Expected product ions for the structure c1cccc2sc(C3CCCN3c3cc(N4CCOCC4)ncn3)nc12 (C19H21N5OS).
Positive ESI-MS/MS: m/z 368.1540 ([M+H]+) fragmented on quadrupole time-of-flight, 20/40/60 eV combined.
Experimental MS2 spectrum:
137.0718	5
173.0301	3	C10H7NS+
188.0534	5	C11H10NS+
218.1167	4	C11H14N4O+
233.1408	100	C12H17N4O+
368.1557	61	C19H22N5OS+
